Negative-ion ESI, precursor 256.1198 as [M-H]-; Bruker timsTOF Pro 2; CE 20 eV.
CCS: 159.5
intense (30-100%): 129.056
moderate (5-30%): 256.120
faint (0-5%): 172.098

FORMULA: C12H19NO5
PRECURSOR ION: C12H18NO5-
FRAGMENTS: 172.098 C8H14NO3-, 129.056 C6H9O3-
NAME: 2-[4-(2-ethoxycyclopropanecarbonyl)morpholin-2-yl]acetic acid
SMILES: CCOC1CC1C(=O)N1CCOC(CC(=O)O)C1
